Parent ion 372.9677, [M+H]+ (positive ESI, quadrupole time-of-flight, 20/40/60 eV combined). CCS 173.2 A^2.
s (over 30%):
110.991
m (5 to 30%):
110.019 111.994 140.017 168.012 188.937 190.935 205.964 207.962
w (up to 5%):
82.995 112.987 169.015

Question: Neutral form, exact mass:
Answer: 371.9602
Question: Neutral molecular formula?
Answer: C13H13BrN2O2S2
Question: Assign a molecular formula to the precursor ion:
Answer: C13H14BrN2O2S2+
Question: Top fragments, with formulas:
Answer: 188.937 C6H6BrS+; 168.012 C7H6NO2S+; 140.017 C6H6NOS+; 110.991 C5H3OS+; 110.019 C6H6S+
Question: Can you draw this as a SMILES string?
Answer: O=C(CNC(=O)c1cccs1)NCCc1ccc(Br)s1
Question: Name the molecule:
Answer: N-[2-(5-bromothiophen-2-yl)ethyl]-2-[(thiophen-2-yl)formamido]acetamide
